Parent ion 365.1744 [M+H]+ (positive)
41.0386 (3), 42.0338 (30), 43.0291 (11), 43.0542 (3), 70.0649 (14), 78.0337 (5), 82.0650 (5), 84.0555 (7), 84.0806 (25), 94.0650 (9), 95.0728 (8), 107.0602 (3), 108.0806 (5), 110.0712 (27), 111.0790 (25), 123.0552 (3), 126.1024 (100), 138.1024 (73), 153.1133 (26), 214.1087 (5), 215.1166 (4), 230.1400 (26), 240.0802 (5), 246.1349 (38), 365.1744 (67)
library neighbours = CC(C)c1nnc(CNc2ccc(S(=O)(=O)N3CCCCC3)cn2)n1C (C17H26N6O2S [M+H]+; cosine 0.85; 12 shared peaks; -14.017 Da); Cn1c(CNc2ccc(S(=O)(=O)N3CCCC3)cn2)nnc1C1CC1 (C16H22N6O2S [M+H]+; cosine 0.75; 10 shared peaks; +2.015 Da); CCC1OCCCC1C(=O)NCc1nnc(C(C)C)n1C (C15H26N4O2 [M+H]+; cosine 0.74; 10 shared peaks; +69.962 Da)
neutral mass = 364.1681
candidate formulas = C16H24N6O2S (-2.8 ppm), C16H30ClN2O3P (-3.1 ppm), C16H21F5N4 (-4.2 ppm), C11H27F2N4O5P (-4.4 ppm); 36 CHNOPSFCl formulas within 5 ppm
formula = C16H24N6O2S
fragments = 230.1400 C12H16N5+, 138.1024 C7H12N3+, 126.1024 C6H12N3+, 110.0712 C5H8N3+, 42.0338 C2H4N+
diagnostic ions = 70.0649 = pyrrolinium (proline/pyrrolidine immonium)
smiles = CC(C)c1nnc(CNc2ccc(S(=O)(=O)N3CCCC3)cn2)n1C
name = N-{[4-methyl-5-(propan-2-yl)-4H-1,2,4-triazol-3-yl]methyl}-5-(pyrrolidine-1-sulfonyl)pyridin-2-amine
instrument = Orbitrap ID-X, MSn scans merged into one pseudo-MS2
collision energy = merged NCE 20/30/40/45/60
